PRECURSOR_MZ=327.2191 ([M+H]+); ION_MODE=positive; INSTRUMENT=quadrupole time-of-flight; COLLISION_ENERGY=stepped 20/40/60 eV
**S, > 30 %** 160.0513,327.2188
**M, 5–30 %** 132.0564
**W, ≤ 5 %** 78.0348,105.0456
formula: C19H26N4O
smiles: c1(C(=O)N2CCCC3(CCCCC3)CC2)cnn2ccc(C)nc12
